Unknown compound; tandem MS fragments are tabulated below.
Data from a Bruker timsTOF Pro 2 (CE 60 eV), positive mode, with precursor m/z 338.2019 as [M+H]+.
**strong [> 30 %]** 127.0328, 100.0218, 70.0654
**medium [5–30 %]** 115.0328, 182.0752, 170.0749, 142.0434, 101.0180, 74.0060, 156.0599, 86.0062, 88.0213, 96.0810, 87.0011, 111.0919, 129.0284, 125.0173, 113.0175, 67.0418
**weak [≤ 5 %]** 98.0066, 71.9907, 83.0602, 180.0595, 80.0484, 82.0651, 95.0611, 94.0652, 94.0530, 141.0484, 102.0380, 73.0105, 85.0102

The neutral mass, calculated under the [M+H]+ assumption, is 338.2019 - 1.0073 = 337.1946 Da.
Entry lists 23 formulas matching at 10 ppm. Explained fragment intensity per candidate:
C13H28FN5O2S -0.4 ppm, 89%
C14H32N3O2PS -2.0 ppm, 85%
C16H27N5OS +2.9 ppm, 94%
C15H29ClFN3O2 +4.1 ppm, 56%
C13H31N5OS2 -7.1 ppm, 44%
Looks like C16H27N5OS is the answer: fragments fit, +2.9 ppm, RDBE 6.
How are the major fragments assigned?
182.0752 C8H12N3S+, loss of C8H16N2O
170.0749 C7H12N3S+, loss of C9H16N2O
127.0328 C5H7N2S+, loss of C11H21N3O
115.0328 C4H7N2S+, loss of C12H21N3O
70.0654 C4H8N+, loss of C12H20N4OS
Product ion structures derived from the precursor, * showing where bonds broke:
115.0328 *c1nc(CC)ns1
70.0654 *N(*)CC1CC1
Taken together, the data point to CCc1nsc(N2CCCN(CC(=O)N(C)CC3CC3)CC2)n1 (C16H27N5OS).
